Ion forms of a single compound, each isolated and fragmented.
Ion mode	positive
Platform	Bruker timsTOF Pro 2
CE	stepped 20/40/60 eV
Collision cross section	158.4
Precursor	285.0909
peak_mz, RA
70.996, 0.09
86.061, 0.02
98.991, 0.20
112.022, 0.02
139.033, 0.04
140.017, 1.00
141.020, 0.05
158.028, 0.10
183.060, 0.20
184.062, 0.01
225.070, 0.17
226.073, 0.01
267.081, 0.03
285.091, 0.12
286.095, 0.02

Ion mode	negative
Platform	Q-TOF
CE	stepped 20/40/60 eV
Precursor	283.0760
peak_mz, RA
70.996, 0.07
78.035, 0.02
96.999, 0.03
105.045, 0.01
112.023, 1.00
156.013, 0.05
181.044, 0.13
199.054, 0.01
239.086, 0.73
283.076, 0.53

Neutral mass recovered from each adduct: 284.0836 from 285.0909 as [M+H]+, 284.0833 from 283.0760 as [M-H]-.
1. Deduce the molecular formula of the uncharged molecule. C12H16N2O4S
2. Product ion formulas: from the [M+H]+ precursor, 267.081 C12H15N2O3S+, 225.070 C10H13N2O2S+, 183.060 C8H11N2OS+, 140.017 C6H6NOS+, 139.033 C6H7N2S+
3. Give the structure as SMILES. n1c(C)sc(C)c1C(=O)N1CCOCC1CC(=O)O
4. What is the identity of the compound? 2-[4-(2,5-dimethyl-1,3-thiazole-4-carbonyl)morpholin-3-yl]acetic acid
